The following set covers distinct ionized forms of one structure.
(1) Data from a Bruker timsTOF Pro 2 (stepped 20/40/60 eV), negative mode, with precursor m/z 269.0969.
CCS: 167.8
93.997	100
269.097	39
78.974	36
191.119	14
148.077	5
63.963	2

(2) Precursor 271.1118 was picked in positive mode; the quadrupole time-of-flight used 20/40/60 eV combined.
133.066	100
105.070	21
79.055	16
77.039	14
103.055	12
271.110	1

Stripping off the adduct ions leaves 270.1042 from 269.0969 as [M-H]-; 270.1045 from 271.1118 as [M+H]+.
What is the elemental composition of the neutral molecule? C12H18N2O3S. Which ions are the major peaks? from the [M-H]- precursor, 191.119 C11H15N2O-, 148.077 C9H10NO-, 93.997 CH4NO2S-, 78.974 HNO2S-. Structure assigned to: 4-ethyl-N-(2-methanesulfonamidoethyl)benzamide. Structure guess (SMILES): CCc1ccc(C(=O)NCCNS(C)(=O)=O)cc1.
